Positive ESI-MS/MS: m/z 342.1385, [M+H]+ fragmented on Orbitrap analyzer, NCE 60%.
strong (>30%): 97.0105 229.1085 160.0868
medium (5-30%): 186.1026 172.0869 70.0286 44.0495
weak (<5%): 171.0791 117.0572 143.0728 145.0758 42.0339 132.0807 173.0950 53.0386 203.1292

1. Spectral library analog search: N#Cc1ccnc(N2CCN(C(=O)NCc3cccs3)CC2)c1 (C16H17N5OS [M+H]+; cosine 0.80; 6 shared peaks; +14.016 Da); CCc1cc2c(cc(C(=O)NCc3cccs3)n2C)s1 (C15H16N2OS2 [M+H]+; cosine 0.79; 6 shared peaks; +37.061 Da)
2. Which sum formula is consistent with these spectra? C17H19N5OS
3. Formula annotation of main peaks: 229.1085 C12H13N4O+; 186.1026 C11H12N3+; 172.0869 C10H10N3+; 171.0791 C10H9N3+; 160.0868 C9H10N3+; 97.0105 C5H5S+; 70.0286 C3H4NO+; 44.0495 C2H6N+
4. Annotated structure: Cc1cc(-c2cccnc2)nn1CCNC(=O)NCc1cccs1
